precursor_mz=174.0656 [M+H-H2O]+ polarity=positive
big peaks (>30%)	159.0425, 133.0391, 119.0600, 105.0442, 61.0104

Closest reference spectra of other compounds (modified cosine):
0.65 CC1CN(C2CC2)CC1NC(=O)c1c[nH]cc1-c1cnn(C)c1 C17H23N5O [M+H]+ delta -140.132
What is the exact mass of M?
191.0695
Elemental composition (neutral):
C9H9N3O2
What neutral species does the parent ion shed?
CH3 (a methyl radical) to 159.0425
Putative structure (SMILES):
Cn1cc(-c2c[nH]cc2C(=O)O)cn1
MS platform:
Orbitrap ID-X
Energy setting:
45% (normalized)
